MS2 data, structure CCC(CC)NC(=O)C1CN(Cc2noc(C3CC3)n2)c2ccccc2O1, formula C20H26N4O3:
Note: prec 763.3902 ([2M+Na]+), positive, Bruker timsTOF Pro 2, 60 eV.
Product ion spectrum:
<mz_values>261.160 148.076 393.190 86.097 191.082</mz_values>
<intensity_values>1.00 0.25 0.16 0.09 0.06</intensity_values>
<ion>"C15H21N2O2+" "C9H10NO+" "C20H26N4NaO3+" "C5H12N+" "C10H11N2O2+"</ion>
Ion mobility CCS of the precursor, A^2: 266.4
